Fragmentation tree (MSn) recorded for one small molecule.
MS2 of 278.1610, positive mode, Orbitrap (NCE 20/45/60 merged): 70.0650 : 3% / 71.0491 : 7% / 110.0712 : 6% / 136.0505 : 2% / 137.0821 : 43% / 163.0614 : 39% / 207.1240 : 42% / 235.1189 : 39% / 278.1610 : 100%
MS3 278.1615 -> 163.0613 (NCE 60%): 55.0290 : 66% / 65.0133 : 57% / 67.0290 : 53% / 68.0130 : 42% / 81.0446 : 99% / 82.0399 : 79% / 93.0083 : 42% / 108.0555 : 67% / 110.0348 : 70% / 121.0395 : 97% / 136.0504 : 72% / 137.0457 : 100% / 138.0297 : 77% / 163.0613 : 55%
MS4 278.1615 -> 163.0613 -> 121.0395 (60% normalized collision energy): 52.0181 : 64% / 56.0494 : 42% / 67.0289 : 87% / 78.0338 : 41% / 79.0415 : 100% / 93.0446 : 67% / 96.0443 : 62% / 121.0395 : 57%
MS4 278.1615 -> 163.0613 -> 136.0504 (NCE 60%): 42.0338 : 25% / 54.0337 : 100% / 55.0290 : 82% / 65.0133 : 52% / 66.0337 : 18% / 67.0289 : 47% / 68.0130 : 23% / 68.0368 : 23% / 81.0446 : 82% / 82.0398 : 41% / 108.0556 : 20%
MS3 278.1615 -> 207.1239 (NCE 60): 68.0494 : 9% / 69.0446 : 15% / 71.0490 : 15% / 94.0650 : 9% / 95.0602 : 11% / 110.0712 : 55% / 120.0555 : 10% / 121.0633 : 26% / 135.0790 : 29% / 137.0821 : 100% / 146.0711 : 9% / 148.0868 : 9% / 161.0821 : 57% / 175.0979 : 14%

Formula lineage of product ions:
C13H20N5O2+ -(C6H13NO)-> C7H7N4O+ -(CH2N2)-> C6H5N2O+
C13H20N5O2+ -(C6H13NO)-> C7H7N4O+ -(CHN)-> C6H6N3O+
C13H20N5O2+ -(C3H5NO)-> C10H15N4O+
{"adduct": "[M+H]+", "formula": "C13H19N5O2", "smiles": "O=C(Nc1cnc(N2CCNCC2)nc1)C1CCCO1"}
